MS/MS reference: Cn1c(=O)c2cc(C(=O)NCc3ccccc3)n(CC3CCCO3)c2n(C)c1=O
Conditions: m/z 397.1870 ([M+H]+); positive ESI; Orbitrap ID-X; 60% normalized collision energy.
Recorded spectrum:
43.018,685 <C2H3O+>
55.054,156 <C4H7+>
57.070,159 <C4H9+>
67.054,332 <C5H7+>
71.049,83 <C4H7O+>
83.049,138 <C5H7O+>
85.065,401 <C5H9O+>
91.054,876 <C7H7+>
95.013,563
95.060,150
98.060,98
123.055,128
134.071,107 <C7H8N3+>
179.118,146
180.077,985 <C8H10N3O2+>
206.056,85 <C9H8N3O3+>
207.113,578
208.072,119 <C9H10N3O3+>
224.067,527
264.134,1000 <C13H18N3O3+>
